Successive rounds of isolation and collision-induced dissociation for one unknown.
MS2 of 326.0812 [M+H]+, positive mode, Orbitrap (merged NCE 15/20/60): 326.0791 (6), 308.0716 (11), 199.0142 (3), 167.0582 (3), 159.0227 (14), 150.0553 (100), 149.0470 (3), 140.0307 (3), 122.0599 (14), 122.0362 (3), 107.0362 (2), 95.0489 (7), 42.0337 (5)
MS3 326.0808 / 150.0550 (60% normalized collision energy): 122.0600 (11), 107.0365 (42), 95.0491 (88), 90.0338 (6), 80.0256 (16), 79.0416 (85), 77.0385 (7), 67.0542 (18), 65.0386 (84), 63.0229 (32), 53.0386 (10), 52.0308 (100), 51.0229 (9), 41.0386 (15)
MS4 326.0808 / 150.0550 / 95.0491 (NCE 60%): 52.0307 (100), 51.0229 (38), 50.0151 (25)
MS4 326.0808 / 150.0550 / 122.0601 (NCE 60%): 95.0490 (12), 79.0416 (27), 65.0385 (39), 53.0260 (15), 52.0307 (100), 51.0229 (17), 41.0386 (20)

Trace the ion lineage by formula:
C13H16N3O5S+, minus C5H8N2O3S gives C8H8NO2+, minus C2HNO gives C6H7O+
C13H16N3O5S+, minus C5H8N2O3S gives C8H8NO2+, minus CO gives C7H8NO+
Provide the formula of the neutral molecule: C13H15N3O5S
Give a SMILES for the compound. COc1ccc(C(=O)O)c(NS(=O)(=O)c2cn(C)nc2C)c1
